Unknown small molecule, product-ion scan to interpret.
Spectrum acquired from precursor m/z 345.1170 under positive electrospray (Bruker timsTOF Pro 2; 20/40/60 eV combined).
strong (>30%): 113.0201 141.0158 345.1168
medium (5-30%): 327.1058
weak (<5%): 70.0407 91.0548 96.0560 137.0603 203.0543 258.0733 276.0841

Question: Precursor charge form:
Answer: [M+H]+
Question: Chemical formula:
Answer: C17H14F2N4O2
Question: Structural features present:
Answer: amide, benzene ring, aryl fluoride
Question: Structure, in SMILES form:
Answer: O=C(Nc1cccc(OCCn2cncn2)c1)c1cc(F)cc(F)c1
